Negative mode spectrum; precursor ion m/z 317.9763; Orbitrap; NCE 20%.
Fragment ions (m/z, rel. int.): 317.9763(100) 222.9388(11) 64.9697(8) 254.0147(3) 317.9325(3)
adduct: [M-H]-
candidate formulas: C12H11Cl2NO3S (-0.3 ppm), C14HF4N3S (+2.7 ppm), C10H9NO7S2 (+4.8 ppm); 36 CHNOPSFCl formulas within 5 ppm
formula: C12H11Cl2NO3S
fragments: 222.9388 C7H5Cl2O2S-; 64.9697 HO2S-
smiles: Cc1cc(Cl)c(Cl)cc1S(=O)(=O)NCc1ccco1
